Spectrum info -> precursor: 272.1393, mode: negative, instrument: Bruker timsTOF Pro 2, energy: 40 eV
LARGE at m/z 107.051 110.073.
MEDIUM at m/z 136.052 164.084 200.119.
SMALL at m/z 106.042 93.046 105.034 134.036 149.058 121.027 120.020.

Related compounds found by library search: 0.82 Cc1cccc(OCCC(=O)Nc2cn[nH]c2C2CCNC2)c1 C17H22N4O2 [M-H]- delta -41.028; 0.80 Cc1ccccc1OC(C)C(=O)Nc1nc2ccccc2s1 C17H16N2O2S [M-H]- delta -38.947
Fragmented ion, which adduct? [M-H]-
Formula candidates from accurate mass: C10H19F4N3O (+0.6 ppm), C8H16FN9O (+1.4 ppm), C15H19N3O2 (-4.2 ppm), C7H21ClFN7O (-5.3 ppm), C8H19N9S (-6.7 ppm); 12 CHNOPSFCl formulas within 10 ppm
MolecularFormula: C15H19N3O2
Precursor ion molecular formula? C15H18N3O2-
Which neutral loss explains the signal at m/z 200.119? C3H4O2
Annotation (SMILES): CCc1c[nH]nc1NC(=O)C(C)Oc1ccc(C)cc1
